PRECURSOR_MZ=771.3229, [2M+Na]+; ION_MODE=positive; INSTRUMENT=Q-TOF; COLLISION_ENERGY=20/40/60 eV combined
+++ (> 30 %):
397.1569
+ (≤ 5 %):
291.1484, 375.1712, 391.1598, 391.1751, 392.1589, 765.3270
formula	C20H26N2O3S
precursor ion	C40H52N4NaO6S2+
